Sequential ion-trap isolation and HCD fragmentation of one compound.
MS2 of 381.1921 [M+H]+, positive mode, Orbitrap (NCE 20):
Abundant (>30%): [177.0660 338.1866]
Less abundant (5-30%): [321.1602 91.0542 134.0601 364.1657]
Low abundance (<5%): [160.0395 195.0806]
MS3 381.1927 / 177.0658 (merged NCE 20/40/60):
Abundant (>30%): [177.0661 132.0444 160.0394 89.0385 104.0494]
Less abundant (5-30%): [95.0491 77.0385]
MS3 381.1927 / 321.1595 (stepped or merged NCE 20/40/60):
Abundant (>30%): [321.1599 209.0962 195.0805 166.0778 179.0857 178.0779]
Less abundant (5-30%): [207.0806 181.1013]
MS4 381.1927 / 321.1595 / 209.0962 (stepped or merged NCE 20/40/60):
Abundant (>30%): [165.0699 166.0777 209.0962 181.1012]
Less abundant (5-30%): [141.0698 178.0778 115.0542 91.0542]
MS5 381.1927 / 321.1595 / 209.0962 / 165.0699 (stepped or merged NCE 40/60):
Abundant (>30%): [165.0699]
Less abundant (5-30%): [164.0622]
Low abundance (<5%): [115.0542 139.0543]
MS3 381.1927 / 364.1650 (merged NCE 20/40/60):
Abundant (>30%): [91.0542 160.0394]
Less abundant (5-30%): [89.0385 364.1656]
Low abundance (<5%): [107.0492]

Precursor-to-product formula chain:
C21H25N4O3+, minus C12H16N2O gives C9H9N2O2+
C21H25N4O3+, minus CH4N2O gives C20H21N2O2+
C21H25N4O3+, minus H3N gives C21H22N3O3+
Predicted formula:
C21H24N4O3
Write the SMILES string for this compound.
NC(=O)NCc1ccc(C(=O)NCC2CC(=O)N(Cc3ccccc3)C2)cc1
